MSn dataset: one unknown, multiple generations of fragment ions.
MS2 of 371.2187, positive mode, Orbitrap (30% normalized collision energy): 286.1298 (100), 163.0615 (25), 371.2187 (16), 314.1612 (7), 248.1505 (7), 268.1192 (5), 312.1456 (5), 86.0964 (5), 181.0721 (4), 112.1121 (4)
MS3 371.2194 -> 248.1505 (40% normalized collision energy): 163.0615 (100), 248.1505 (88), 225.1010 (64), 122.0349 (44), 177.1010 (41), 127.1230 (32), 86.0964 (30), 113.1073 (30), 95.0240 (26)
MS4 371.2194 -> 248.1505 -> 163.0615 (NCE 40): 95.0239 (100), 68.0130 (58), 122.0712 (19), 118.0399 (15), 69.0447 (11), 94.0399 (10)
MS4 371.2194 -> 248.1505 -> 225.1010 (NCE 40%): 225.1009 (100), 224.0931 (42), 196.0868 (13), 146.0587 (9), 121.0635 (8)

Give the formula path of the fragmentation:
C19H27N6O2+ -(C7H9NO)-> C12H18N5O+ -(C5H11N)-> C7H7N4O+
C19H27N6O2+ -(C7H9NO)-> C12H18N5O+ -(H7O)-> C12H11N5+
{"adduct": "[M+H]+", "formula": "C19H26N6O2", "smiles": "COc1ccc(NC(=O)c2cnc(N3CCN(C(C)C)CC3)nc2N)cc1", "name": "4-amino-N-(4-methoxyphenyl)-2-[4-(propan-2-yl)piperazin-1-yl]pyrimidine-5-carboxamide"}
